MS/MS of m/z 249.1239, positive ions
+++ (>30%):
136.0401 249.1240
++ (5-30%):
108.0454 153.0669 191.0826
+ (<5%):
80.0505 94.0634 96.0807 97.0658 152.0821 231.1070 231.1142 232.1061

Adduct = [M+H-H2O]+
Neutral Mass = 266.1267
Formula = C13H18N2O4
Groups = amide, alcohol, pyrrolidine
Smiles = CC1(CO)CC(O)CN1C(=O)c1ncoc1C1CC1
Instrument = Bruker timsTOF Pro 2
Collision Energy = 20 eV
Ccs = 153.9
